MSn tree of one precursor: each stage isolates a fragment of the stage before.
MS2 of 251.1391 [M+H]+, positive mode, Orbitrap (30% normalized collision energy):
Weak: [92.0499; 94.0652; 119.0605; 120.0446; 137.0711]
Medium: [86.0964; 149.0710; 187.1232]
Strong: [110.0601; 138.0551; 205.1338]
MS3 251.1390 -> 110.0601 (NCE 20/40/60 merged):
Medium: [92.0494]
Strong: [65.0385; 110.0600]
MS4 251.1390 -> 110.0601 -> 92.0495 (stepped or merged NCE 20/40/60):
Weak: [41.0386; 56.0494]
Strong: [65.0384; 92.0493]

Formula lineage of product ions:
C13H19N2O3+ -(C7H11NO2)-> C6H8NO+ -(H2O)-> C6H6N+
- Formula: C13H18N2O3
- Please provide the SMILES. Cc1cccnc1C(=O)NC(CC(C)C)C(=O)O
